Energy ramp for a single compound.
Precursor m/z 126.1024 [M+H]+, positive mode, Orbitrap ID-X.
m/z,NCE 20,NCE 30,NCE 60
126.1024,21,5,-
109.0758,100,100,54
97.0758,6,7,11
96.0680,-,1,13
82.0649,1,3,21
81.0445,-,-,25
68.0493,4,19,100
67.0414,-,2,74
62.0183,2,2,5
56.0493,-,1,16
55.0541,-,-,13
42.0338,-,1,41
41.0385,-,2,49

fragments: 109.0758 C6H9N2+; 97.0758 C5H9N2+; 96.0680 C5H8N2+; 81.0445 C4H5N2+; 42.0338 C2H4N+
formula: C6H11N3
class: Amines
smiles: NCCc1cn(C)cn1
name: 1-Methylhistamine
